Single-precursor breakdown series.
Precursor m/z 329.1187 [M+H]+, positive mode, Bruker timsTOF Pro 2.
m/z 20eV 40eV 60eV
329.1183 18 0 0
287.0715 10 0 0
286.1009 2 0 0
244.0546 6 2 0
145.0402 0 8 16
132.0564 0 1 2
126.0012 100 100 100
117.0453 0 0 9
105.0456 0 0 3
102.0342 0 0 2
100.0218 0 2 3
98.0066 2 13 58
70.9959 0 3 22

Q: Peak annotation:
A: 126.0012 C5H4NOS+, 98.0066 C4H4NS+
Q: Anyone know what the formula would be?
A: C15H16N6OS
Q: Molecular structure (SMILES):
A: Cc1ncsc1C(=O)Nc1ccccc1-c1nnnn1C(C)C
